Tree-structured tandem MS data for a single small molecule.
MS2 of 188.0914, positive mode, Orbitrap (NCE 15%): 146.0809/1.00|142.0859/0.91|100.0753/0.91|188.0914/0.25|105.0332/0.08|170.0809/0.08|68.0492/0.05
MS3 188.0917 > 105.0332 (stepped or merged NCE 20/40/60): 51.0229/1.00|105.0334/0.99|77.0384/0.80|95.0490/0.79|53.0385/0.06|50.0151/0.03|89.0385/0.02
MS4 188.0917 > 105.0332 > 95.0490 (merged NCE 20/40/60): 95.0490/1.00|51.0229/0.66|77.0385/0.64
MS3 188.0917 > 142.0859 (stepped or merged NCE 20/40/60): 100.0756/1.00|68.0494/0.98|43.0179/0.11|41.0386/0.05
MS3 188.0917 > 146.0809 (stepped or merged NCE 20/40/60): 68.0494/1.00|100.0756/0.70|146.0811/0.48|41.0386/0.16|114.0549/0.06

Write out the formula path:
C8H14NO4+ -(CH2O2)-> C7H12NO2+
C8H14NO4+ -(C2H2O)-> C6H12NO3+
adduct	[M+H]+
formula	C8H13NO4
smiles	C1(C(=O)O)CC(OC)CN1C(C)=O
